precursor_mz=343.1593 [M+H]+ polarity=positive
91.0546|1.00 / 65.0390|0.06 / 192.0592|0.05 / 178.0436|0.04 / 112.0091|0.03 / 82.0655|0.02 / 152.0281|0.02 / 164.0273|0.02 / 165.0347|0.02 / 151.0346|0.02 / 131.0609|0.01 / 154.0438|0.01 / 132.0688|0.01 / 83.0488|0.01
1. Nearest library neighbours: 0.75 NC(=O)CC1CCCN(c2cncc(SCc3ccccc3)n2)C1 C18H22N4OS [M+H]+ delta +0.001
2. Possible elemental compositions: C18H22N4OS (+1.7 ppm), C13H22F4N4S (+5.5 ppm), C13H28FN2O3PS (-6.4 ppm); 53 CHNOPSFCl formulas within 10 ppm
3. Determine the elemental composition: C18H22N4OS
4. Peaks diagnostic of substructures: 91.0546 = benzyl/tropylium
5. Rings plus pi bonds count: 10
6. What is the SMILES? C1(NC(C)=O)CCN(c2cncc(SCc3ccccc3)n2)CC1
7. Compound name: N-{1-[6-(benzylsulfanyl)pyrazin-2-yl]piperidin-4-yl}acetamide
8. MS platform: Bruker timsTOF Pro 2
9. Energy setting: 60 eV
10. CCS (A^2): 177.0
